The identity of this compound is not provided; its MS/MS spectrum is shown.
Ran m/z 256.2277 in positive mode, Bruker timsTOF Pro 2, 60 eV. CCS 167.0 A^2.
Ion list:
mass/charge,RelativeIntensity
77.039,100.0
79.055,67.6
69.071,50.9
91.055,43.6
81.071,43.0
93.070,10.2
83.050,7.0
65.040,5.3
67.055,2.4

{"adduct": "[M+H]+", "formula": "C15H29NO2", "smiles": "C1(NCC2(CCO)CCOC2)CCC(C)C(C)C1"}
